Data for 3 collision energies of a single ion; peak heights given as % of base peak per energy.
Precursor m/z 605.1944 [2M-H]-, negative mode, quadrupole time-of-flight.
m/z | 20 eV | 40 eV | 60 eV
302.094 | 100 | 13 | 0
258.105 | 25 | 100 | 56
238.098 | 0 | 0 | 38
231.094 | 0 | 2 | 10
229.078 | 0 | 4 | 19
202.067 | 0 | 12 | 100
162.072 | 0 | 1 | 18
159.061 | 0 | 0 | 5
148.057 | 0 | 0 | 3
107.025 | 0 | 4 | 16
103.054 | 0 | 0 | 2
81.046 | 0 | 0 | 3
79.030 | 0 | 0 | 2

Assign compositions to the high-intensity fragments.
302.094 C15H13FN3O3-; 258.105 C14H13FN3O-; 238.098 C14H12N3O-; 162.072 C10H9FN-; 107.025 C5H3N2O-
Molecular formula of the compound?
C15H14FN3O3
What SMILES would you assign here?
Cn1cc(C(=O)N2CCc3cc(F)c(C(=O)O)cc3C2)cn1
Proposed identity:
6-fluoro-2-(1-methyl-1H-pyrazole-4-carbonyl)-1,2,3,4-tetrahydroisoquinoline-7-carboxylic acid
